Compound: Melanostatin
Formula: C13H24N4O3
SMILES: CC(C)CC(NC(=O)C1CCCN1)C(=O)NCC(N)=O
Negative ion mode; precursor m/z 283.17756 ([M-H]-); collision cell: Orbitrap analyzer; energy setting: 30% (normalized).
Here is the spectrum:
<peaks>
m/z 41.99793 I 18
m/z 73.03993 I 40
m/z 83.02444 I 4
m/z 99.01914 I 9
m/z 113.07111 I 29
m/z 151.08644 I 41
m/z 168.11285 I 16
m/z 169.09767 I 3
m/z 181.13322 I 5
m/z 186.12320 I 28
m/z 196.10731 I 3
m/z 209.12779 I 29
m/z 226.15414 I 7
m/z 238.15468 I 9
m/z 265.16492 I 100
m/z 283.17541 I 33
</peaks>
